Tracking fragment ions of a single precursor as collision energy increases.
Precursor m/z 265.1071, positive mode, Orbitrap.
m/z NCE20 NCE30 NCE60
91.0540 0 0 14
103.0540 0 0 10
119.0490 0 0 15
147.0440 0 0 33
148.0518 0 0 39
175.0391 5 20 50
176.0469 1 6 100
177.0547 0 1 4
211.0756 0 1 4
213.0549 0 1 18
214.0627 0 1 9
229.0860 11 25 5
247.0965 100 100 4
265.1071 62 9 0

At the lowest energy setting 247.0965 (C14H15O4+) is the base peak; at the highest, 176.0469 (C10H8O3+) is.
Which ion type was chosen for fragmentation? [M+H]+
Top-ranked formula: C14H16O5
Classification: Phenylpropanoids and polyketides > Coumarins and derivatives
Canonical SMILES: CC(C)(O)C(O)Cc1cc2ccc(=O)oc2cc1O
Structure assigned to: (+)-Peusedanol
Predominant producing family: Apiaceae
